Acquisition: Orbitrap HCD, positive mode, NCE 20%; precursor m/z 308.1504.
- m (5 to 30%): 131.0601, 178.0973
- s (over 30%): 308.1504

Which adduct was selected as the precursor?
[M+H]+
What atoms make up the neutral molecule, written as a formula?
C17H17N5O
Functional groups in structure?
amide, benzene ring, imidazole, pyrimidine
In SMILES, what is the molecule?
n1c(CNC(=O)c2cc(C)nc(C3CC3)n2)[nH]c2ccccc12
